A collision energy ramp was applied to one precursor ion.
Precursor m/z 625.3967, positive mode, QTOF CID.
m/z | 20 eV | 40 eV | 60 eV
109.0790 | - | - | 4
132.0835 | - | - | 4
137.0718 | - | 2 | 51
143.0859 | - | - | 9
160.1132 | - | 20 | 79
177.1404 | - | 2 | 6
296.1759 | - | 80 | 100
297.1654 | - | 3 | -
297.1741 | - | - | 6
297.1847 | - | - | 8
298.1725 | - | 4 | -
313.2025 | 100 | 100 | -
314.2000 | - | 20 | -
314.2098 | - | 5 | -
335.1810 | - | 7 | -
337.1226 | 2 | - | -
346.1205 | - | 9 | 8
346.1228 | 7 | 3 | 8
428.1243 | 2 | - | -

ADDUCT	[2M+H]+
FORMULA	C18H24N4O
SMILES	CC(C)c1cc(C(=O)N2CCCc3cc(CCN)ccc32)n[nH]1
